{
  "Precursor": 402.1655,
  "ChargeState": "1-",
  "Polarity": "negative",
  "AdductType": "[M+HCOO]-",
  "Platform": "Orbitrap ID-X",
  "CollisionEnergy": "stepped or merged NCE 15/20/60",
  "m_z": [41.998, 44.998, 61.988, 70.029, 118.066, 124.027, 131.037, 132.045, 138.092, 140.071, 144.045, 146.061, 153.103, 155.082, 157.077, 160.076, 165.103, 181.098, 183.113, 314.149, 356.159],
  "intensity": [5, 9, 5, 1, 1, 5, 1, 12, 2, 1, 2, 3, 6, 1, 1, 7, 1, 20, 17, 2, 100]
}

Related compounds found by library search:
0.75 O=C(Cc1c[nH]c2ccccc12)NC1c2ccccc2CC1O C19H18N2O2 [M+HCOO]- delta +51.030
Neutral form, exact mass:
357.1689
Candidate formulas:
C10H22F3N9S (+0.6 ppm), C18H26F2NO2P (+1.0 ppm), C19H23N3O4 (-4.4 ppm), C15H27N5OS2 (+4.5 ppm); 27 CHNOPSFCl formulas within 5 ppm
Which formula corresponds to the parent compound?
C19H23N3O4
Can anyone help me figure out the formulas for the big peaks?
356.159 C19H22N3O4-, 183.113 C9H15N2O2-, 181.098 C9H13N2O2-
Losses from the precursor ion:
CH2O2 (formic acid from the adduct) to 356.159
Unsaturation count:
10
Which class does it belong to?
Pyrroloindoles
Assigned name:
Protubonine A
Output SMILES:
CC(=O)N1c2ccccc2C2(O)CC3C(=O)NC(CC(C)C)C(=O)N3C12
